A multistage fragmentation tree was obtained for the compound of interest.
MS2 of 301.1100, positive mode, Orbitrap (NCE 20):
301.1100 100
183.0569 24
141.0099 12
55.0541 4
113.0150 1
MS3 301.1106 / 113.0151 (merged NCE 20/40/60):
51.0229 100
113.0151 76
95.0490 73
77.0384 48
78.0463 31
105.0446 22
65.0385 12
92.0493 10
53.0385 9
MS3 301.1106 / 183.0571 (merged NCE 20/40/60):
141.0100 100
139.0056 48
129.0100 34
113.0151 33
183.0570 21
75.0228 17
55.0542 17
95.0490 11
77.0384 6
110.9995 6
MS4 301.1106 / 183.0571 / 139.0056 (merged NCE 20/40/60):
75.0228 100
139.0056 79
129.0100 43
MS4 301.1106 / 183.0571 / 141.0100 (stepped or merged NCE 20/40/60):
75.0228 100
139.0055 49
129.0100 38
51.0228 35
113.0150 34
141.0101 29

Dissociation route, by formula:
C17H18ClN2O+, minus C11H12N2O gives C6H6Cl+
C17H18ClN2O+, minus C7H6N2 gives C10H12ClO+, minus C3H6 gives C7H6ClO+
Adduct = [M+H]+
Formula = C17H17ClN2O
Smiles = Clc1ccc(OCCCCn2cnc3ccccc32)cc1
